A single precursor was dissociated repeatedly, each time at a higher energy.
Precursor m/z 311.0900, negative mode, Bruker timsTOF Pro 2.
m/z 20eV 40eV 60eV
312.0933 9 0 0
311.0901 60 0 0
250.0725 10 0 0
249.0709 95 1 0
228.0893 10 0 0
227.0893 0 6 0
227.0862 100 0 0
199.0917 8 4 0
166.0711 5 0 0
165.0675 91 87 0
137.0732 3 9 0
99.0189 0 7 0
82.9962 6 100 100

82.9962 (C4H3S-) becomes the base peak at high energy, while 227.0862 (C10H15N2O2S-) holds that role at low energy.
1. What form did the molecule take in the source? [M-H]-
2. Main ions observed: 249.0709 C12H13N2O2S-, 227.0862 C10H15N2O2S-, 165.0675 C8H9N2O2-, 82.9962 C4H3S-
3. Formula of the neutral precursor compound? C14H20N2O2S2
4. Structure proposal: CCSC1CCCC1NC(=O)CNC(=O)c1cccs1
